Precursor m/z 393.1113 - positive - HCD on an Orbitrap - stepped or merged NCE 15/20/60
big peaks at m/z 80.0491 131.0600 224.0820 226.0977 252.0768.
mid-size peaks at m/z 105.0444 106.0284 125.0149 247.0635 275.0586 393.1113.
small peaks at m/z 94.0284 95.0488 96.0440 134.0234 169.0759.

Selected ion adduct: [M+H]+
Deduce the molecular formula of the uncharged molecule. C21H17ClN4O2
Proposed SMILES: O=C(NCc1cccc(Cl)c1)c1cccn1Cc1nc(-c2ccccc2)no1
